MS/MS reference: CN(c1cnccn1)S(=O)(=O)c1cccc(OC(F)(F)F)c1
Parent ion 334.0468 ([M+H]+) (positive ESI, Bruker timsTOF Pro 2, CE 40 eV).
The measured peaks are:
80.037:711
82.052:21
108.056:133
109.064:1000
334.048:27
Ion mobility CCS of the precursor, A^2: 167.8
